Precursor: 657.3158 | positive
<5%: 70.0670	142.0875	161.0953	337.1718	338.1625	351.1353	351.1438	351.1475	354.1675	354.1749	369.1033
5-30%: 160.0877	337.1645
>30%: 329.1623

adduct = [2M+H]+
neutral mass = 328.1535
formula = C17H20N4O3
fragments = 329.1623 C17H21N4O3+; 160.0877 C9H10N3+
rdbe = 10
smiles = COC(=O)NC1(C(=O)Nc2ccc(-c3cc[nH]n3)cc2)CCCC1
instrument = Bruker timsTOF Pro 2
collision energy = 20 eV
ccs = 258.4
